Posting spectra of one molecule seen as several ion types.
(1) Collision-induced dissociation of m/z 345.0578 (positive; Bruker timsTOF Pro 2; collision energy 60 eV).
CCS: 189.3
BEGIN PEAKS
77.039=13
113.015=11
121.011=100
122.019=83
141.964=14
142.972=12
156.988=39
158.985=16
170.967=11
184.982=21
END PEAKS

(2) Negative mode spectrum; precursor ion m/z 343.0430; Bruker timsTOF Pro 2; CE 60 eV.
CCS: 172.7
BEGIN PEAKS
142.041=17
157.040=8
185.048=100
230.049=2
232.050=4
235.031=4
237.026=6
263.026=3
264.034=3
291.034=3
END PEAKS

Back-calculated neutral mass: 344.0505 from 345.0578 as [M+H]+; 344.0503 from 343.0430 as [M-H]-.
1. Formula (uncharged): C16H13ClN4OS
2. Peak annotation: from the [M-H]- precursor, 142.041 C8H4N3-
3. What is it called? 2-chloro-5-(methylsulfanyl)-N-[3-(4H-1,2,4-triazol-3-yl)phenyl]benzamide
4. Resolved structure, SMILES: c1cc(SC)cc(C(=O)Nc2cccc(-c3nnc[nH]3)c2)c1Cl
